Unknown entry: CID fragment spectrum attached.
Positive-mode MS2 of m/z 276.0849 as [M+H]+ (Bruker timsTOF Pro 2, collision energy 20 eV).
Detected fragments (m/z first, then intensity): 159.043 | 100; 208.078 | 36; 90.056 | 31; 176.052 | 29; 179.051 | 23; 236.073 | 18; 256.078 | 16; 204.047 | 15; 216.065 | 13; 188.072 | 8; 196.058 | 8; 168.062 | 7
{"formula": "C12H12F3NO3", "smiles": "COC(=O)CNC(=O)Cc1ccccc1C(F)(F)F"}
